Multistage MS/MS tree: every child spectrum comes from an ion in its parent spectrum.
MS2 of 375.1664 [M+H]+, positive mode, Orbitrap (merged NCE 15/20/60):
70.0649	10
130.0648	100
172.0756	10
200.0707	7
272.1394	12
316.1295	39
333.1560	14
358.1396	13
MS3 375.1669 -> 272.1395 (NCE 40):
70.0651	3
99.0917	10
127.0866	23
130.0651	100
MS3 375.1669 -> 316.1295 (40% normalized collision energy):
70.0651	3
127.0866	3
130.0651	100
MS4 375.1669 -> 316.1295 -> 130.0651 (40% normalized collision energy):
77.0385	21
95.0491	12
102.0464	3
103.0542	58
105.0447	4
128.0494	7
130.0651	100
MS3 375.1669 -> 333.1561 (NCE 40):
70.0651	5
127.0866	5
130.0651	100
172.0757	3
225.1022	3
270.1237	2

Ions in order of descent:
C18H23N4O5+ -(C3H5NO3)-> C15H18N3O2+
C18H23N4O5+ -(C2H5NO)-> C16H18N3O4+ -(C7H10N2O4)-> C9H8N+
C18H23N4O5+ -(C2H2O)-> C16H21N4O4+
{"formula": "C18H22N4O5", "smiles": "CC(=O)c1cn(CC(=O)NC(CCCNC(N)=O)C(=O)O)c2ccccc12"}
